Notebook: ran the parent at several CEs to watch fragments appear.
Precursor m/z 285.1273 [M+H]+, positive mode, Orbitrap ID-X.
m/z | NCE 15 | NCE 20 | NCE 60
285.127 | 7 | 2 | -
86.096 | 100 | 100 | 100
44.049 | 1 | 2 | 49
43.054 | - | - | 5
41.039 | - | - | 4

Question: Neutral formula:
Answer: C13H20N2O3S
Question: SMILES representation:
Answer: CCCNC(C)C(=O)Nc1c(C)csc1C(=O)OC
Question: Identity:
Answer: Articaine
